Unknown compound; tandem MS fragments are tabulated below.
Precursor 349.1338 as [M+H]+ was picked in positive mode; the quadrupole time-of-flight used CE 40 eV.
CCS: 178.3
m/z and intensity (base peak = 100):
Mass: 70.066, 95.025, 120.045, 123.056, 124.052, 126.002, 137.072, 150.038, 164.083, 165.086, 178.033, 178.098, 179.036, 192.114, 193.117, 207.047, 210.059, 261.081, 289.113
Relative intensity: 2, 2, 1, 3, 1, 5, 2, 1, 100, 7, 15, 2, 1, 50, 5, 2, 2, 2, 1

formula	C16H20N4O3S
smiles	CCOc1cc(N2CCCC2c2nc(C(=O)OC)c(C)s2)ncn1
